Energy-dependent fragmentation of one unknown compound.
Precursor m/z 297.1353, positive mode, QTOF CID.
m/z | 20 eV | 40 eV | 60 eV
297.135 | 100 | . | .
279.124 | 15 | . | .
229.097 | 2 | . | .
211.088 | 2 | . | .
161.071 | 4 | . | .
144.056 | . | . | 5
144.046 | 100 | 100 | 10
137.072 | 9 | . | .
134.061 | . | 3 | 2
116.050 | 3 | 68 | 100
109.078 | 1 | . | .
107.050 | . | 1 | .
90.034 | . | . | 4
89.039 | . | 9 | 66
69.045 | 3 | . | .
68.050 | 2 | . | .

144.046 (C9H6NO+) dominates at low energy and 116.050 (C8H6N+) at high energy.
1. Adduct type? [M+H]+
2. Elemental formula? C16H16N4O2
3. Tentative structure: N#CCc1cccc(C(=O)NC2CC(O)C2n2cccn2)c1
